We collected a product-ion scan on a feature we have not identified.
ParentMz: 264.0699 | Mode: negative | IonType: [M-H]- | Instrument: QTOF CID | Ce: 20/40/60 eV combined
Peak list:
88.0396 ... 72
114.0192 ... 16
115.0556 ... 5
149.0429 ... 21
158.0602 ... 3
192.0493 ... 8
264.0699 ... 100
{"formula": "C13H15NO3S", "smiles": "O=C(O)CCNC(=O)C1SCCc2ccccc21"}
